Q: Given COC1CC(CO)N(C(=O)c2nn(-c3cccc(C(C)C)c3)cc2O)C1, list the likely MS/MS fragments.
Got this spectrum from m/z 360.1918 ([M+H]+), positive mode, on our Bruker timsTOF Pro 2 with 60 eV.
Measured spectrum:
LARGE:
229.0979 [C13H13N2O2+]
MEDIUM:
77.0390 [C6H5+] 82.0658 [C5H8N+] 91.0550 [C7H7+] 100.0765 [C5H10NO+] 119.0863 [C9H11+] 130.0660 131.0716 132.0453 132.1031 [C6H14NO2+] 146.0976 159.0563 [C9H7N2O+] 214.0745 [C12H10N2O2+]
SMALL:
159.0693 187.0511 [C10H7N2O2+]
